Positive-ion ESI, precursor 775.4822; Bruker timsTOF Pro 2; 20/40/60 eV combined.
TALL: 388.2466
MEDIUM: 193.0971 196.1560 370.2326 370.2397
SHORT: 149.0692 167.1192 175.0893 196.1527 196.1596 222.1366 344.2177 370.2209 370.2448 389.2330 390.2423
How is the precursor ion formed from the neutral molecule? [2M+H]+
Which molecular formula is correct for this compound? C19H29N7O2
What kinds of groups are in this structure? amide, piperidine, pyrazole
Can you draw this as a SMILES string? CC1Cc2c(nn(C)c2C(=O)N2CCC(c3nc(N(C)C)n[nH]3)CC2)C(C)O1
